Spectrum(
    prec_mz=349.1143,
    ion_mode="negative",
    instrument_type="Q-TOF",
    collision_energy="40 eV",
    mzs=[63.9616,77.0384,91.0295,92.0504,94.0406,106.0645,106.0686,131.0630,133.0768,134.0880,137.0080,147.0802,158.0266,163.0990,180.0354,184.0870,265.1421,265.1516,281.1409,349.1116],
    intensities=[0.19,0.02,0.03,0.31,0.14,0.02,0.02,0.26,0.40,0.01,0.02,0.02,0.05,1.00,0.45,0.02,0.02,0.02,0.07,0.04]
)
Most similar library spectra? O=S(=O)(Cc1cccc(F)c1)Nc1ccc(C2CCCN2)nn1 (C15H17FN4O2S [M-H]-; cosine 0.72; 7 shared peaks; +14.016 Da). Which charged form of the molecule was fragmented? [M-H]-. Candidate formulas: C8H21ClF2N8OS (0.0 ppm), C16H19FN4O2S (+0.9 ppm), C15H21ClF2N2O3 (+2.0 ppm), C15H24ClFN2O2S (-4.4 ppm); 89 CHNOPSFCl formulas within 10 ppm. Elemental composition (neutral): C16H19FN4O2S. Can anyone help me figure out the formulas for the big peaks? 163.0990 C8H11N4-, 133.0768 C8H9N2-, 94.0406 C4H4N3-, 63.9616 O2S-. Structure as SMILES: Cc1ccc(CS(=O)(=O)Nc2ccc(C3CCCN3)nn2)c(F)c1.
